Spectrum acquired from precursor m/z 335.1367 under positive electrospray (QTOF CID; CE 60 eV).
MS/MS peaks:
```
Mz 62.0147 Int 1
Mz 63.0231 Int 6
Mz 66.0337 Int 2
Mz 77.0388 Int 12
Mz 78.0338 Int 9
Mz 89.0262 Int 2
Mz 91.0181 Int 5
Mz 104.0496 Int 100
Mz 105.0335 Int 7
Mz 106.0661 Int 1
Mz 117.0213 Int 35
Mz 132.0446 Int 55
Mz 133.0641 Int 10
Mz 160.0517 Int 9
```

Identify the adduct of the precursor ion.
[M+H]+
What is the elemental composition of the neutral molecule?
C16H14N8O
Structure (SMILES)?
n1nnc(Cc2ccc(NC(=O)c3ccc4c(c3)nnn4C)cc2)[nH]1
Name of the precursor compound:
1-methyl-N-{4-[(1H-1,2,3,4-tetrazol-5-yl)methyl]phenyl}-1H-1,2,3-benzotriazole-5-carboxamide
